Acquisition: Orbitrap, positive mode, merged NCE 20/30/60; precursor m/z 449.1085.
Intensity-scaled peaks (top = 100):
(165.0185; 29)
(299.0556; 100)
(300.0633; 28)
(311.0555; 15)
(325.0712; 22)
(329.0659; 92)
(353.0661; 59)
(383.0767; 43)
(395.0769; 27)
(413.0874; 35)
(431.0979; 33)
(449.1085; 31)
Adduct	[M+H]+
Neutral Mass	448.1006
Precursor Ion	C21H21O11+
Fragments	413.0874 C21H17O9+; 383.0767 C20H15O8+; 353.0661 C19H13O7+; 329.0659 C17H13O7+; 299.0556 C16H11O6+
Neutral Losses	H4O2 (two waters) to 413.0874
Formula	C21H20O11
Rdbe	12
Class	Flavonoids / Flavonoid glycosides
Np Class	Shikimates and Phenylpropanoids / Flavonoids
Groups	phenol, alcohol, benzene ring
Smiles	O=c1cc(-c2ccc(O)c(O)c2)oc2c(C3OC(CO)C(O)C(O)C3O)c(O)cc(O)c12
Name	Orientin
